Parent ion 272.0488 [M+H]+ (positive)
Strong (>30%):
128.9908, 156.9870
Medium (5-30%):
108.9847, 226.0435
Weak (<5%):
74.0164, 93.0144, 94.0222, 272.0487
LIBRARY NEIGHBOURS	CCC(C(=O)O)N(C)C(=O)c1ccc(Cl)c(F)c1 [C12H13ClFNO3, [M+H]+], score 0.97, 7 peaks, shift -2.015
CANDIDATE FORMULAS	C11H3F2N7 (-1.0 ppm), C12H11ClFNO3 (+1.4 ppm), C14H10NO3P (+6.2 ppm); 32 CHNOPSFCl formulas within 10 ppm
FORMULA	C12H11ClFNO3
FRAGMENTS	226.0435 C11H10ClFNO+, 156.9870 C7H3ClFO+, 128.9908 C6H3ClF+
SMILES	O=C(O)C1CCCN1C(=O)c1cccc(F)c1Cl
INSTRUMENT	Bruker timsTOF Pro 2
COLLISION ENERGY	stepped 20/40/60 eV
CCS	152.5
